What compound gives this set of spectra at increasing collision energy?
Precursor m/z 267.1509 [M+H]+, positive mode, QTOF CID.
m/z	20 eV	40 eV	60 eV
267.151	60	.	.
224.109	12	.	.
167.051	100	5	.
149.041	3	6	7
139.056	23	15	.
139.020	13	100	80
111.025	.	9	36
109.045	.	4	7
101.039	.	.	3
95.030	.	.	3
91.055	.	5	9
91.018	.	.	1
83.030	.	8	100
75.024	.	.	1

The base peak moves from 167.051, C9H8FO2+, at the lowest energy to 83.030, C5H4F+, at the highest.
Fragments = 224.109 C12H15FNO2+, 167.051 C9H8FO2+, 139.056 C8H8FO+, 139.020 C7H4FO2+, 111.025 C6H4FO+, 83.030 C5H4F+
Formula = C14H19FN2O2
Name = 1-(2-ethoxy-3-fluorobenzoyl)-1,4-diazepane
Smiles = CCOc1c(F)cccc1C(=O)N1CCCNCC1
